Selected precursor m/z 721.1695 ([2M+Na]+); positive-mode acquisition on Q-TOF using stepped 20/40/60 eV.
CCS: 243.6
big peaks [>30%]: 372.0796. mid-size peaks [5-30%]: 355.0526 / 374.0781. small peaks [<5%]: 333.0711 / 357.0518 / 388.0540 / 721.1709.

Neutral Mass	349.0896
Formula	C16H16FN3O3S
